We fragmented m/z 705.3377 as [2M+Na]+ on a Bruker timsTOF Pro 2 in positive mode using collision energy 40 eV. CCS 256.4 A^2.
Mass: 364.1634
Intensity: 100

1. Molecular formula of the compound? C19H23N3O3
2. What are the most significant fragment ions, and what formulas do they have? 364.1634 C19H23N3NaO3+
